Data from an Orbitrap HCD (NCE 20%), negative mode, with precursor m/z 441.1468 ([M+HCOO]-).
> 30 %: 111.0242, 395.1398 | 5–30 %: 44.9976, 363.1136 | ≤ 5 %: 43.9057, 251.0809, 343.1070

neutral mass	396.1485
fragments	395.1398 C22H20FN2O4-, 363.1136 C21H16FN2O3-, 111.0242 C9H3-, 44.9976 CHO2-
neutral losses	CH2O2 (formic acid from the adduct) to 395.1398
formula	C22H21FN2O4
rdbe	13
groups	ester; amide; methoxy; benzene ring; indole; pyrrolidine; aryl fluoride
smiles	COC(=O)C1CC(Oc2ccccc2F)CN1C(=O)Cc1c[nH]c2ccccc12
